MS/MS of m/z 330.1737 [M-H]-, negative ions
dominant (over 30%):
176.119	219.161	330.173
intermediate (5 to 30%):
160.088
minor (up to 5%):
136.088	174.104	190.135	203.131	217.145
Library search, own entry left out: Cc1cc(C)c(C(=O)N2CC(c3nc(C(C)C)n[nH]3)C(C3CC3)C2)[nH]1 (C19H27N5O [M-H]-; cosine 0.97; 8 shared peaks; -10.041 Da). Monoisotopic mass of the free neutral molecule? 331.1808. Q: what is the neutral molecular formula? C17H22FN5O. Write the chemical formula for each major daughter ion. 219.161 C12H19N4-; 176.119 C10H14N3-; 174.104 C10H12N3-; 160.088 C9H10N3-. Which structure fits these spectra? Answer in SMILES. c1(F)c[nH]c(C(=O)N2CC(c3nc(C(C)C)n[nH]3)C(C3CC3)C2)c1. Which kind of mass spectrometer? Bruker timsTOF Pro 2. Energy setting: stepped 20/40/60 eV. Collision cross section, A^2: 191.1.
